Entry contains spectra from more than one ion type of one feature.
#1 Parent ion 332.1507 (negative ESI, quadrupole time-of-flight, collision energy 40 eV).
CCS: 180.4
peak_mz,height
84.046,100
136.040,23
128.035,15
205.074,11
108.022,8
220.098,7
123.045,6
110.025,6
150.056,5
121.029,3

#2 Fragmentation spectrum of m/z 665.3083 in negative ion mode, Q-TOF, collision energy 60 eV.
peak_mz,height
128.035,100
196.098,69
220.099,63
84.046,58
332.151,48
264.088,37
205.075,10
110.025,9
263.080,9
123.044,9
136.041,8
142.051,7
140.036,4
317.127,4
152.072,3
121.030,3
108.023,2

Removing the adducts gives 333.1580 from 332.1507 as [M-H]-; 333.1578 from 665.3083 as [2M-H]-.
Formula	C18H23NO5
Fragments	from the [2M-H]- precursor, 332.151 C18H22NO5-; 264.088 C13H14NO5-; 220.099 C12H14NO3-; 128.035 C5H6NO3-; 84.046 C4H6NO-
Smiles	COc1cccc(CNC(=O)C2CC2C(=O)O)c1OC1CCCC1
Name	2-({[2-(cyclopentyloxy)-3-methoxyphenyl]methyl}carbamoyl)cyclopropane-1-carboxylic acid
